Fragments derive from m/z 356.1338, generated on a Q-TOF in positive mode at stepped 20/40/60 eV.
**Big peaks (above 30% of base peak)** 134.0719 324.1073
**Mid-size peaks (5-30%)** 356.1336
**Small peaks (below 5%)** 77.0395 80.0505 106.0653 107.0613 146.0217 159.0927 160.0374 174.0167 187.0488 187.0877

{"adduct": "[M+H]+", "neutral_mass": "355.1256", "formula": "C15H16F3N5O2", "fragments": "324.1073 C14H13F3N5O+; 174.0167 C7H3F3NO+; 146.0217 C6H3F3N+", "rdbe": "9", "smiles": "COCc1nc2n(n1)CC(NC(=O)c1cccnc1C(F)(F)F)CC2", "name": "N-[2-(methoxymethyl)-5H,6H,7H,8H-[1,2,4]triazolo[1,5-a]pyridin-6-yl]-2-(trifluoromethyl)pyridine-3-carboxamide"}
